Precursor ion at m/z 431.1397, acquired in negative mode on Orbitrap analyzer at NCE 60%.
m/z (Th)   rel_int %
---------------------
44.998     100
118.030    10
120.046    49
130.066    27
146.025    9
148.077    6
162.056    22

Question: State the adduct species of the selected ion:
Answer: [M+HCOO]-
Question: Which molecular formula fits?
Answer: C19H22N4O3S
Question: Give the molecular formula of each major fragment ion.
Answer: 162.056 C9H8NO2-, 146.025 C8H4NO2-, 130.066 C9H8N-, 120.046 C7H6NO-, 118.030 C7H4NO-
Question: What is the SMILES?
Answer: CC1Oc2ccccc2N(CC(=O)NC2CCN(c3nccs3)CC2)C1=O
